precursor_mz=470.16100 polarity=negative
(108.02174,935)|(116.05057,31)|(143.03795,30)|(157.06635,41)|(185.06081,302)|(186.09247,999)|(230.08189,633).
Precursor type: [M-H]-. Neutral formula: C28H25NO6. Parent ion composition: C28H24NO6-. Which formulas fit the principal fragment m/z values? 230.08189 C13H12NO3-, 186.09247 C12H12NO-, 185.06081 C12H9O2-, 157.06635 C11H9O-, 108.02174 C6H4O2-. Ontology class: Diphenylethers. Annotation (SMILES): CC(C)C(=O)c1cn(CC(=O)COc2ccc(Oc3ccccc3)cc2)c2ccc(C(=O)O)cc12. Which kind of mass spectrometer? Orbitrap ID-X. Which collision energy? NCE 60%.
